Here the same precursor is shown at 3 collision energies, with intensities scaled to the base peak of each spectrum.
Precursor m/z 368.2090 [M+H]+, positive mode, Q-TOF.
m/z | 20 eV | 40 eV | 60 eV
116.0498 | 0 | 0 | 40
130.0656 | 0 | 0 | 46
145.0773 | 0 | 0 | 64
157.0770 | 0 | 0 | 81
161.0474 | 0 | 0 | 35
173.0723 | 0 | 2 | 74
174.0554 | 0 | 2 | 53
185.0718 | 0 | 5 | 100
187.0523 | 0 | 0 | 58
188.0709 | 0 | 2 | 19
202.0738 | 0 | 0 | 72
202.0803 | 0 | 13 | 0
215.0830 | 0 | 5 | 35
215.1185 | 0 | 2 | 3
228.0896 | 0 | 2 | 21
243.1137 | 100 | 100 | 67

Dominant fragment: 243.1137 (C14H15N2O2+) at low energy, 185.0718 (C11H9N2O+) at high energy.
What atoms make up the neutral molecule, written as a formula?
C20H25N5O2
SMILES:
Cc1cnn(CCNCc2cn(C)nc2-c2ccc3c(c2)OCCCO3)c1
